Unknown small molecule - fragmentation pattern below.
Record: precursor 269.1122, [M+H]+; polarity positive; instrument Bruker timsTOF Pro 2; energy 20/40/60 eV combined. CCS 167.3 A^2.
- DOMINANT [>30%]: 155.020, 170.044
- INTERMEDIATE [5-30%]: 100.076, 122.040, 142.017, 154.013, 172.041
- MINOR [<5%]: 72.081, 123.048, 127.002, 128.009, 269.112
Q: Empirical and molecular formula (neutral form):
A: C13H17FN2OS
Q: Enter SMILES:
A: CSc1ccc(NCC(=O)NCC2CC2)cc1F
